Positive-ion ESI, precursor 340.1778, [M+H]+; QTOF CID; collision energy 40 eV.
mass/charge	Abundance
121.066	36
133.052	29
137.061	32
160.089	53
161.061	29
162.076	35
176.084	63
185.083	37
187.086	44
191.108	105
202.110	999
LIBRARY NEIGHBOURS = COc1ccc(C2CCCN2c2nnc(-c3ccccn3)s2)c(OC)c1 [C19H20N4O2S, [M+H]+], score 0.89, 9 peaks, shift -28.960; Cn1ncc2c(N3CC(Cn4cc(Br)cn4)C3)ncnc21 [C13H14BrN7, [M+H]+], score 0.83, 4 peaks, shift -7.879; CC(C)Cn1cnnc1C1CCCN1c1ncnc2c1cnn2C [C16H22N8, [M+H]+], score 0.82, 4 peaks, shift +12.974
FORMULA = C18H21N5O2
FRAGMENTS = 202.110 C10H12N5+, 191.108 C12H15O2+, 185.083 C10H9N4+
NAME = 2-(2,4-dimethoxyphenyl)-1-{1-methyl-1H-pyrazolo[3,4-d]pyrimidin-4-yl}pyrrolidine
SMILES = COc1ccc(C2CCCN2c2ncnc3c2cnn3C)c(OC)c1
